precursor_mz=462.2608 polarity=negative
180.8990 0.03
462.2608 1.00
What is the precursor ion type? [M-H]-
Uncharged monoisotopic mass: 463.2696
Formula: C25H33N7O2
MS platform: Orbitrap ID-X
Which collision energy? NCE 20%
